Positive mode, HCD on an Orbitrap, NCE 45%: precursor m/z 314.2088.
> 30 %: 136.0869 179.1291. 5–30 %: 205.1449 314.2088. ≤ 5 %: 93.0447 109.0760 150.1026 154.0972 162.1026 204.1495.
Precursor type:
[M+H]+
What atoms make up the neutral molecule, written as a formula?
C16H23N7
Give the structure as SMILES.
C1CN(c2nc(C)cc(N(C)C)n2)CCN1c1nccnc1C
